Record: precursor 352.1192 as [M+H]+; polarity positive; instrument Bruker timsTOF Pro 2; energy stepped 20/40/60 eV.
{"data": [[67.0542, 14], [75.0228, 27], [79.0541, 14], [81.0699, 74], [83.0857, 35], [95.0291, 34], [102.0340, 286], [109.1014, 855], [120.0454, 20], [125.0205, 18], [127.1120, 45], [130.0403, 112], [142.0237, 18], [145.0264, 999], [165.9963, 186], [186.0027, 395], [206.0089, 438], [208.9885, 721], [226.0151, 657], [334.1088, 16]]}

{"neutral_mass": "351.1116", "formula": "C15H20F3NO3S", "fragments": "226.0151 C7H7F3NO2S+, 208.9885 C7H4F3O2S+, 145.0264 C7H4F3+, 109.1014 C8H13+, 81.0699 C6H9+", "name": "N-[2-(hydroxymethyl)cycloheptyl]-2-(trifluoromethyl)benzene-1-sulfonamide", "smiles": "O=S(=O)(NC1CCCCCC1CO)c1ccccc1C(F)(F)F"}
